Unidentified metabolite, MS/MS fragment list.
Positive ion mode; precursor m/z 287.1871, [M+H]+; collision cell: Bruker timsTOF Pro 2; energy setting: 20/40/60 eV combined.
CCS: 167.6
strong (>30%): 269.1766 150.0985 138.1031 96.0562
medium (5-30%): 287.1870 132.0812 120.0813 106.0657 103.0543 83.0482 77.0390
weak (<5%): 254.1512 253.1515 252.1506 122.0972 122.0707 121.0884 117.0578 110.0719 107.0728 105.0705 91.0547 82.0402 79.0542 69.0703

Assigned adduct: [M+H]+. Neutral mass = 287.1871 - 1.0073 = 286.1798 Da.
10 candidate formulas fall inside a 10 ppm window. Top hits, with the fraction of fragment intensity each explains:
C16H22N4O +1.6 ppm, 81%
C13H23FN4O2 -2.4 ppm, 77%
C14H27N2O2P -4.2 ppm, 77%
C15H27ClN2O -4.8 ppm, 68%
Fragments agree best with C16H22N4O, which has 8 rings plus double bonds and a +1.6 ppm error.
Fragments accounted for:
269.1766 C16H21N4+, loss of water (H2O)
138.1031 C7H12N3+, loss of C9H11NO
132.0812 C9H10N+, loss of C7H13N3O
120.0813 C8H10N+, loss of C8H13N3O
106.0657 C7H8N+, loss of C9H15N3O
103.0543 C8H7+, loss of C8H16N4O
96.0562 C4H6N3+, loss of C12H17NO
91.0547 C7H7+, loss of C9H16N4O; benzyl/tropylium
77.0390 C6H5+, loss of C10H18N4O; phenyl
Fragments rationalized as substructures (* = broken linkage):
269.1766 *Cc1ccc(C)c(NCc2nnc3n2CCCCC3)c1
138.1031 *c1nnc2n1CCCCC2
132.0812 *CNc1cc(C*)ccc1C
106.0657 *Nc1cc(*)ccc1C
This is {4-methyl-3-[({5H,6H,7H,8H,9H-[1,2,4]triazolo[4,3-a]azepin-3-yl}methyl)amino]phenyl}methanol (C16H22N4O): Cc1ccc(CO)cc1NCc1nnc2n1CCCCC2
